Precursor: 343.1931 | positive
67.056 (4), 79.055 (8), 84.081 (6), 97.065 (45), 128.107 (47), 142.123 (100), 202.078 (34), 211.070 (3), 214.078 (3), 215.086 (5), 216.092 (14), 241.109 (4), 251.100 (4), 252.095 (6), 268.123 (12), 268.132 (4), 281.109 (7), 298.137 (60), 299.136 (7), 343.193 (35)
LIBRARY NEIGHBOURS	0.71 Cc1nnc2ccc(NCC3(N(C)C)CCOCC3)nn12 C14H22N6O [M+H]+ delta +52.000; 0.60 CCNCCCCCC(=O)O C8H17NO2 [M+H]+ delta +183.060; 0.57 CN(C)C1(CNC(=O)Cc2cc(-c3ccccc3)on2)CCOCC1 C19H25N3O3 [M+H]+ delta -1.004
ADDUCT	[M+H]+
FORMULA	C19H23FN4O
FRAGMENTS	298.137 C17H17FN3O+; 281.109 C17H14FN2O+; 202.078 C11H9FN3+; 142.123 C8H16NO+; 128.107 C7H14NO+; 97.065 C6H9O+; 84.081 C5H10N+; 79.055 C6H7+
NEUTRAL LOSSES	C2H7N (dimethylamine or ethylamine) to 298.137
RDBE	10
SMILES	Cc1cc(F)cc2c(NCC3(N(C)C)CCOCC3)c(C#N)cnc12
INSTRUMENT	Bruker timsTOF Pro 2
COLLISION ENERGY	stepped 20/40/60 eV
CCS	181.4
